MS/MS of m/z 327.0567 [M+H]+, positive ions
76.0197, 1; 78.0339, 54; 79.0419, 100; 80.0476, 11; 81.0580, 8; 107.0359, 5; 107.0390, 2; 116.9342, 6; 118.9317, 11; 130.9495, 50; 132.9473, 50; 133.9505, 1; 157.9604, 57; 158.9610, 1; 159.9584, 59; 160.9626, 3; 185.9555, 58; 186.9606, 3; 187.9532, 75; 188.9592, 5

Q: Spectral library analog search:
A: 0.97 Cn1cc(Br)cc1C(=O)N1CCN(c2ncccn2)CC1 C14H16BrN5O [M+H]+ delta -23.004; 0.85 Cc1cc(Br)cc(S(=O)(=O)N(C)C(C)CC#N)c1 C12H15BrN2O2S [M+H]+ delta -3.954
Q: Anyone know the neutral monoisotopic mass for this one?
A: 326.0491
Q: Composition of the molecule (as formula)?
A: C11H15BrN6O
Q: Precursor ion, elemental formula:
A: C11H16BrN6O+
Q: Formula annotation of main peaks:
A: 185.9555 C6H5BrNO+, 157.9604 C5H5BrN+, 79.0419 C5H5N+
Q: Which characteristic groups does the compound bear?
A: amide; aryl bromide
Q: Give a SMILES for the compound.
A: CCCC(NC(=O)c1cc(Br)cn1C)c1nnn[nH]1
Q: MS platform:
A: Bruker timsTOF Pro 2
Q: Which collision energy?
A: 60 eV
Q: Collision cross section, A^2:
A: 168.1
